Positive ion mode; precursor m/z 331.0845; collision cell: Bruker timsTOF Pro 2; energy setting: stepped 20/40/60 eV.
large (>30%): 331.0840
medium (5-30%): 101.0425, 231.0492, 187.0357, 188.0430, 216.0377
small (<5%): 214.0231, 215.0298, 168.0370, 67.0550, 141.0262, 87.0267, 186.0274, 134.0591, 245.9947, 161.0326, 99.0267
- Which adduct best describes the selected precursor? [M+H]+
- What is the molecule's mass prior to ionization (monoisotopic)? 330.0762
- Seeing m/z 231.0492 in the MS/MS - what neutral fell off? C5H8S
- What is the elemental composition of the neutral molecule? C13H13F3N4OS
- Which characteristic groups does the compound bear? amide; thioether; imidazole; trifluoromethyl
- Please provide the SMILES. O=C(NC1CCCSC1)c1nc(C(F)(F)F)n2ccncc12
